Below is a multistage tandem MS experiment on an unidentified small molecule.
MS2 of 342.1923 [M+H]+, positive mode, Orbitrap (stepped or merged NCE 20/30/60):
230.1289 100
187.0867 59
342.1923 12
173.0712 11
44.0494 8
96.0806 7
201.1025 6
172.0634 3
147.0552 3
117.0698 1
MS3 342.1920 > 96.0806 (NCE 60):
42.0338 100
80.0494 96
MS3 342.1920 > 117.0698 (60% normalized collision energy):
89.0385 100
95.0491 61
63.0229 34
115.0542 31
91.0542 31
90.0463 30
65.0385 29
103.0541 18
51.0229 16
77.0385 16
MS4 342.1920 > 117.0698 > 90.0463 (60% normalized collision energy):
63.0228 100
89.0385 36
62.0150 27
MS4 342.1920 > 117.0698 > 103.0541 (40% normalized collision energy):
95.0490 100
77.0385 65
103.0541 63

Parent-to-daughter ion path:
C18H24N5O2+ -(C12H14N4O2)-> C6H10N+
FORMULA	C18H23N5O2
SMILES	CC(C)c1noc(CN2CCC(n3c(=O)[nH]c4ccccc43)CC2)n1
